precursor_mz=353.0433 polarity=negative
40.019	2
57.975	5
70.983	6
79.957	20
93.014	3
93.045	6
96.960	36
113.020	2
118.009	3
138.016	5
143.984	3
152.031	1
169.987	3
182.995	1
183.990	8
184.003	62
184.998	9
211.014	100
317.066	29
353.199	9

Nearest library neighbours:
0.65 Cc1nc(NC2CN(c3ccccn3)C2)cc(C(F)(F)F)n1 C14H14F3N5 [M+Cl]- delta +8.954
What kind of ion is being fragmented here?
[M+Cl]-
Best-fit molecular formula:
C15H12F2N4S
Write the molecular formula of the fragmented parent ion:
C15H12ClF2N4S-
Identify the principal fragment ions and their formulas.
317.066 C15H11F2N4S-, 184.998 C7H3F2N2S-, 184.003 C8H4F2NS-, 183.990 C7H2F2N2S-, 93.045 C5H5N2-
NEUTRAL_LOSSES:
ClH (hydrogen chloride) to 317.066
Substructure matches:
benzene ring, pyridine, thiazole, aryl fluoride
Connectivity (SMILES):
Fc1cc(F)c2nc(NC3CN(c4ccccn4)C3)sc2c1
Instrument:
Orbitrap ID-X, MSn scans merged into one pseudo-MS2
Collision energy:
merged NCE 20/40/45/60
